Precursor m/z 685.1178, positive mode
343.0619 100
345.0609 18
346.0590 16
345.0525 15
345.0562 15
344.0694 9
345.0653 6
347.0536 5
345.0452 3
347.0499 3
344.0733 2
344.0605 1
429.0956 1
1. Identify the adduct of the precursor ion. [2M+H]+
2. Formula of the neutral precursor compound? C15H16Cl2N2O3
3. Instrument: Bruker timsTOF Pro 2
4. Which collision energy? 20 eV
5. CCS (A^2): 237.1
